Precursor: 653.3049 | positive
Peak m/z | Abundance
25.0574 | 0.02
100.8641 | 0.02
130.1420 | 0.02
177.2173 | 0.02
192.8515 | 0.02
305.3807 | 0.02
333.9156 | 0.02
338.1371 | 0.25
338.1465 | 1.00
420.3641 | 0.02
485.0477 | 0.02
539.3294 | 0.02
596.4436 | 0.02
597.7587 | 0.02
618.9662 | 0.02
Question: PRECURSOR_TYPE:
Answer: [2M+Na]+
Question: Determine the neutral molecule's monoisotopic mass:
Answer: 315.1583
Question: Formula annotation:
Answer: C17H21N3O3
Question: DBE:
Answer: 9
Question: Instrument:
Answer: Bruker timsTOF Pro 2
Question: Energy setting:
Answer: 60 eV
Question: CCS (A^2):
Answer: 246.6
